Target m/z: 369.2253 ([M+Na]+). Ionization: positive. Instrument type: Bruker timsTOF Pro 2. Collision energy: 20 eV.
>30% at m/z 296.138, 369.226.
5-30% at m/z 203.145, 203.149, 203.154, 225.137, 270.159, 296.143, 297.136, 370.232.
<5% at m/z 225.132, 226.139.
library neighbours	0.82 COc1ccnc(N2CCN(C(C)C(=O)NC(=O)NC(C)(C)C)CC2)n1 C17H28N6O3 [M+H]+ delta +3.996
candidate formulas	C19H30N4O2 (-2.3 ppm), C19H35FO2S (+5.5 ppm), C16H31FN4O3 (-5.6 ppm), C17H35N2O3P (-7.1 ppm); 16 CHNOPSFCl formulas within 10 ppm
formula	C19H30N4O2
fragments	296.138 C15H19N3NaO2+; 225.137 C13H18N2Na+; 203.154 C13H19N2+
rdbe	7
smiles	Cc1ccc(NC2CCN(CC(=O)NC(=O)NC(C)(C)C)CC2)cc1
